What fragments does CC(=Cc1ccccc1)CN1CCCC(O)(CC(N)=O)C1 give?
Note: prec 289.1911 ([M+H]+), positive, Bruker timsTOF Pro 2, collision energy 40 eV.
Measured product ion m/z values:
    131.0863 (100)
    129.0707 (13)
    116.0628 (13)
    115.0548 (6)
    91.0549 (59)
